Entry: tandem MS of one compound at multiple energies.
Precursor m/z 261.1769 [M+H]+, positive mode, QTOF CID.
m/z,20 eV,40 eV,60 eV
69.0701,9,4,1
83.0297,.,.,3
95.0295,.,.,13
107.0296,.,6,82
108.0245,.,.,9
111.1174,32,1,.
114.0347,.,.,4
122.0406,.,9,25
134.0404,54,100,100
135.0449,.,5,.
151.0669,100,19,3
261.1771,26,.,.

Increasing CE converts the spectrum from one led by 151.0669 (C8H8FN2+) to one led by 134.0404 (C8H5FN+).
Question: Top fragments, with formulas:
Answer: 151.0669 C8H8FN2+, 134.0404 C8H5FN+, 122.0406 C7H5FN+, 111.1174 C8H15+, 107.0296 C7H4F+, 95.0295 C6H4F+
Question: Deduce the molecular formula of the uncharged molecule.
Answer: C16H21FN2
Question: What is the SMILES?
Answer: N#Cc1ccc(F)c(CNC2CCCCCCC2)c1
